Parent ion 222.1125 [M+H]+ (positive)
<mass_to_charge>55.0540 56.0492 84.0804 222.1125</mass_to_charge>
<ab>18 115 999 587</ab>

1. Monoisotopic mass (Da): 221.1052
2. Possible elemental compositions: C12H15NO3 (+0.1 ppm), C10H17F2NS (+1.1 ppm), C7H16ClN5O (+4.0 ppm); 4 CHNOPSFCl formulas within 5 ppm
3. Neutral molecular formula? C12H15NO3
4. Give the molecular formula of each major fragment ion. 84.0804 C5H10N+, 56.0492 C3H6N+
5. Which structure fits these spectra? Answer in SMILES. O=C(O)c1ccc(OC2CCNCC2)cc1
6. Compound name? 4-(4-piperidinyloxy)benzoic acid
7. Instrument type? Orbitrap ID-X
8. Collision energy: NCE 20%
